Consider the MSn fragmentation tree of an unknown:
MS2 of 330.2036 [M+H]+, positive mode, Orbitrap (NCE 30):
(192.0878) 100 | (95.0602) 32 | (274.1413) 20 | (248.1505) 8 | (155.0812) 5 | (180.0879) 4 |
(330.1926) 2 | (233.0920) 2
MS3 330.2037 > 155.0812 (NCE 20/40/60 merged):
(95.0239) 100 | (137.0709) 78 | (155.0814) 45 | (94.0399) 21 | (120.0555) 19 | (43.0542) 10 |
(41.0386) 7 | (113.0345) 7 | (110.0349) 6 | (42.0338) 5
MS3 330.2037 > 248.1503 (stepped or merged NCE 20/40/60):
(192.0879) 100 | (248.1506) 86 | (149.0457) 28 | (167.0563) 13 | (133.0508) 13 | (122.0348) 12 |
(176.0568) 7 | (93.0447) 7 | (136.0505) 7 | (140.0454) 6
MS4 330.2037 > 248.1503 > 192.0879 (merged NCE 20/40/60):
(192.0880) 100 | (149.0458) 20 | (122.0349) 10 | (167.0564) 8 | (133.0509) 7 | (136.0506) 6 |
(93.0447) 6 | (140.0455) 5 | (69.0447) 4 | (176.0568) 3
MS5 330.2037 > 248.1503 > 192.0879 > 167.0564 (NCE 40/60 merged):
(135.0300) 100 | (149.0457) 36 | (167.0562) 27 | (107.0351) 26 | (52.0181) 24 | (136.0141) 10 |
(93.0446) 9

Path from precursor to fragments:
C16H24N7O+ -(C4H6N2)-> C12H18N5O+ -(C4H8)-> C8H10N5O+
1. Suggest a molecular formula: C16H23N7O
2. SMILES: COc1nc(N(C)Cc2cnn(C)c2)nc2c1cnn2C(C)(C)C
